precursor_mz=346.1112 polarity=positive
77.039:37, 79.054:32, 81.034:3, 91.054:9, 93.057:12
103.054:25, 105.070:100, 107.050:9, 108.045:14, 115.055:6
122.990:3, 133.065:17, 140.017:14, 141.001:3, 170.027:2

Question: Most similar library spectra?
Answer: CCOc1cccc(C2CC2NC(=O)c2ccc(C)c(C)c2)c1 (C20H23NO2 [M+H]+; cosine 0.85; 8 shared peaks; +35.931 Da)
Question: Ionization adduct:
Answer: [M+H]+
Question: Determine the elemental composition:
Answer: C18H19NO4S
Question: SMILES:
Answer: CCS(=O)(=O)c1ccc(NC(=O)C2COc3ccccc3C2)cc1
Question: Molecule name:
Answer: N-[4-(ethanesulfonyl)phenyl]-3,4-dihydro-2H-1-benzopyran-3-carboxamide
Question: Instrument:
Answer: Bruker timsTOF Pro 2
Question: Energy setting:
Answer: 60 eV
Question: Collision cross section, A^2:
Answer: 187.0
